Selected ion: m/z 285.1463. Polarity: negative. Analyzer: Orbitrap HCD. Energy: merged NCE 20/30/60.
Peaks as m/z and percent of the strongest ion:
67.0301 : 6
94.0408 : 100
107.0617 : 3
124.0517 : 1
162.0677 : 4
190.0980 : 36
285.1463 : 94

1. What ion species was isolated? [M-H]-
2. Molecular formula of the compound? C14H18N6O
3. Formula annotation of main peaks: 162.0677 C8H8N3O-; 94.0408 C4H4N3-; 67.0301 C3H3N2-
4. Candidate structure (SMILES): Cc1cc(=O)[nH]c(N2CCCC(Nc3cnccn3)C2)n1
